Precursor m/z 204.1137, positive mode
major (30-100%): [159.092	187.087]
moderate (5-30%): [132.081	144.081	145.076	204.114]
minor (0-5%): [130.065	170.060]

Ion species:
[M+H]+
Empirical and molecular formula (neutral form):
C11H13N3O
Anyone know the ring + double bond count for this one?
7
Library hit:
L-Tryptophanamide
Enter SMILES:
O=C(N)C(N)Cc1c[nH]c2ccccc12
Which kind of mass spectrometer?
Orbitrap ID-X
Collision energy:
NCE 15
